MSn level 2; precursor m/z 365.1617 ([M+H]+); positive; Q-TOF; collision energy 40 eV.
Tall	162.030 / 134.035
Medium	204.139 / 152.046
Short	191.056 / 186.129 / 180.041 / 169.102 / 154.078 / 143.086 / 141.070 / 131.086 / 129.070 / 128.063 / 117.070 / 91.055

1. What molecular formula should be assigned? C20H20N4O3
2. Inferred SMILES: O=C(c1ccc2[nH]c(=O)[nH]c2n1)N1CC(c2ccccc2)C2COCCC21
